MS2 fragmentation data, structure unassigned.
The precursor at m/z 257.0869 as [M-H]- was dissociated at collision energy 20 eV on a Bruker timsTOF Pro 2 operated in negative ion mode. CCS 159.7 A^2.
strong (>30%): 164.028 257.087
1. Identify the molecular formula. C13H14N4S
2. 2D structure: Cc1cc2c(NCCc3ccc[nH]3)ncnc2s1
3. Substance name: 6-methyl-N-[2-(1H-pyrrol-2-yl)ethyl]thieno[2,3-d]pyrimidin-4-amine
